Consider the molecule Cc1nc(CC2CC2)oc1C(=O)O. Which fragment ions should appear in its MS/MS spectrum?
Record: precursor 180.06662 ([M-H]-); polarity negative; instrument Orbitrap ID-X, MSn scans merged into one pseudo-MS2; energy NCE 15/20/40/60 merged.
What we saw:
mass/charge | relative abundance | ion
---: | ---: | ---:
52.01895 | 0.04 | C3H2N-
54.03458 | 0.04 | C3H4N-
55.01854 | 0.29 | 
65.03942 | 0.03 | 
82.02961 | 0.07 | C4H4NO-
92.05035 | 0.03 | C6H6N-
94.06600 | 0.03 | C6H8N-
95.04993 | 0.16 | 
107.03745 | 0.03 | C6H5NO-
108.08167 | 0.02 | C7H10N-
120.04522 | 0.08 | C7H6NO-
121.05307 | 0.03 | C7H7NO-
134.06085 | 0.05 | C8H8NO-
136.07634 | 1.00 | C8H10NO-
180.06628 | 0.13 | C9H10NO3-
